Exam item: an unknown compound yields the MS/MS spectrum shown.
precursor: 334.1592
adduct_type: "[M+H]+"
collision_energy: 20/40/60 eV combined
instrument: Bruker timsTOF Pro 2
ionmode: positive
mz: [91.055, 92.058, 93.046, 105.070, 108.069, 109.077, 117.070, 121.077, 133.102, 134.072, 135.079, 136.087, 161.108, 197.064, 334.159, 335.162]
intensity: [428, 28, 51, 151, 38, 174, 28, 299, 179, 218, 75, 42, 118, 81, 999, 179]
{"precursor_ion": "C17H24N3O2S+", "diagnostic_ions": "91.055 = benzyl/tropylium", "formula": "C17H23N3O2S", "rdbe": "8", "name": "4-(2-methylpropyl)-N-[2-(3-methylpyrazin-2-yl)ethyl]benzene-1-sulfonamide", "smiles": "Cc1nccnc1CCNS(=O)(=O)c1ccc(CC(C)C)cc1"}
